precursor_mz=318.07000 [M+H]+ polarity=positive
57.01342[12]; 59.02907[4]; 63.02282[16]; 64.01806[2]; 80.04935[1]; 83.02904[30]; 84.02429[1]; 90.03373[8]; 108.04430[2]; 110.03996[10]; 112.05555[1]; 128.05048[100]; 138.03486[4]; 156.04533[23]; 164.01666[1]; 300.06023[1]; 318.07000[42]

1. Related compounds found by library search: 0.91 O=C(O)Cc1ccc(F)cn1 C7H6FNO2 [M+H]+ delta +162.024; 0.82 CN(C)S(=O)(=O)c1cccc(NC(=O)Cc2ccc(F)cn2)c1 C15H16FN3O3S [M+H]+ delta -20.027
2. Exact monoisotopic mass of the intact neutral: 317.0634
3. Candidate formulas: C15H12FN3O2S (-2.2 ppm), C9H11F4N3O5 (-2.4 ppm), C16H13FNO3P (+3.2 ppm), C10H15N5O3S2 (+3.4 ppm), C7H11ClF3N7O2 (+3.9 ppm); 34 CHNOPSFCl formulas within 5 ppm
4. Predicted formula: C15H12FN3O2S
5. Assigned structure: c1c(OC)ccc2sc(NC(=O)c3cc(C)c(F)cn3)nc12
6. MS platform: Orbitrap ID-X, MSn scans merged into one pseudo-MS2
7. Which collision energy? stepped or merged NCE 20/40/45/60
